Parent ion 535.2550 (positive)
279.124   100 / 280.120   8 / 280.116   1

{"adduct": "[2M+Na]+", "formula": "C14H16N4O", "instrument": "Bruker timsTOF Pro 2", "collision_energy": "40 eV", "ccs": "236.6"}
